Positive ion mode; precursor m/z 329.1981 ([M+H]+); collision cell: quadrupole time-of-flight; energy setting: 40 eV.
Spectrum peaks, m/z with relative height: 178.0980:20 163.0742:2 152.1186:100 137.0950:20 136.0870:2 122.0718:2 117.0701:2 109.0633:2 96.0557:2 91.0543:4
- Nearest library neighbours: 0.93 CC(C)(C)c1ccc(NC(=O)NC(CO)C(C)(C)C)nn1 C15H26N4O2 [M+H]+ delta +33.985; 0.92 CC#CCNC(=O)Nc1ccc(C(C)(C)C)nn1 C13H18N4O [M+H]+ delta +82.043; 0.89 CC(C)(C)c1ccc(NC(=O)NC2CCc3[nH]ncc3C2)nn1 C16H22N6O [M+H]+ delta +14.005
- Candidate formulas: C15H25FN4O3 (-0.7 ppm), C18H24N4O2 (+2.7 ppm), C10H28N6O4S (+4.7 ppm); 29 CHNOPSFCl formulas within 10 ppm
- Formula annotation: C18H24N4O2
- Top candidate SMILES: CC(C)(C)c1ccc(NC(=O)NC(CO)Cc2ccccc2)nn1
